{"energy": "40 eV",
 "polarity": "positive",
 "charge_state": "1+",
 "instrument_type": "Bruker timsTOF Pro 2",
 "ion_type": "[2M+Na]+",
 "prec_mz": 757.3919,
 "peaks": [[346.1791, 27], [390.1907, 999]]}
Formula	C20H25N5O2
